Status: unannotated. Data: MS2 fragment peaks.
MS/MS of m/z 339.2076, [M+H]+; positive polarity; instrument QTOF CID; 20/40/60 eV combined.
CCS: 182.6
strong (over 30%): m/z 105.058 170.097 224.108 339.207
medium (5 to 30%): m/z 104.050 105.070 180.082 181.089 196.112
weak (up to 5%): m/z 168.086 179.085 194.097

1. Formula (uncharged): C21H26N2O2
2. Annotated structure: O=C(c1cccc(NCCc2ccccc2)c1)N1CCCC(CO)C1
3. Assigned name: (1-{3-[(2-phenylethyl)amino]benzoyl}piperidin-3-yl)methanol
